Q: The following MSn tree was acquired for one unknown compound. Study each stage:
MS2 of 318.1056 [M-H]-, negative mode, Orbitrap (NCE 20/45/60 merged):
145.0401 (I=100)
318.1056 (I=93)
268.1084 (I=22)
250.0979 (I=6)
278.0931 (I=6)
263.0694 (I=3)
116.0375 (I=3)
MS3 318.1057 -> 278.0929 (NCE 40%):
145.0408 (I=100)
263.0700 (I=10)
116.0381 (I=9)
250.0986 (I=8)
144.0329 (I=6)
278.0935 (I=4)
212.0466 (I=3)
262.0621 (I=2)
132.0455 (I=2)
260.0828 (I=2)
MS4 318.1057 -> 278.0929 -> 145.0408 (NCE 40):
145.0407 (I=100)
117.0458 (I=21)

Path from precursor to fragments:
C16H14F2N3O2- -(F2H2)-> C16H12N3O2- -(C8H7NO)-> C8H5N2O-
Q: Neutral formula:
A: C16H15F2N3O2
Q: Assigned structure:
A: O=C(c1cc2ccncc2c(=O)[nH]1)N1CCC2(CC1)CC2(F)F
